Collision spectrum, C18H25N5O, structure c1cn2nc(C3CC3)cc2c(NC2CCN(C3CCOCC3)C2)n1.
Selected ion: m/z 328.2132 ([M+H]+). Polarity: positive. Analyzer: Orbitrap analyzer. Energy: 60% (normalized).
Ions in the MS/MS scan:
strong (>30%): 199.0978 70.0648
medium (5-30%): 82.0648 227.1293 55.0540 67.0539 110.0962 215.1293 84.0805 213.1136 57.0696 244.1558 43.0177 175.0978 160.0866 174.0901
weak (<5%): 68.0491 42.0337 114.0911 328.2138
